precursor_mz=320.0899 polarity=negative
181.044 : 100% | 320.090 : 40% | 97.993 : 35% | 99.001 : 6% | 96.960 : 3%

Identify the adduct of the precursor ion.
[M-H]-
What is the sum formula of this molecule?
C15H19N3OS2
Candidate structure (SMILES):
CC(C)C(Sc1ncc[nH]1)C(=O)N1CCc2sccc2C1
Instrument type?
Bruker timsTOF Pro 2
Energy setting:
stepped 20/40/60 eV
CCS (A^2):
193.1
